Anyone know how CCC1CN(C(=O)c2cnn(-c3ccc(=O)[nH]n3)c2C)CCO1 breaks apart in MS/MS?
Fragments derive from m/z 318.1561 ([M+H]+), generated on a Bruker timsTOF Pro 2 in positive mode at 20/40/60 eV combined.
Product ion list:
109.040 / 3 [C5H5N2O+];
122.035 / 3 [C5H4N3O+];
146.048 / 9;
148.051 / 15 [C7H6N3O+];
203.057 / 100 [C9H7N4O2+];
318.157 / 9 [C15H20N5O3+]
Ion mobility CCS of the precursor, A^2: 179.1
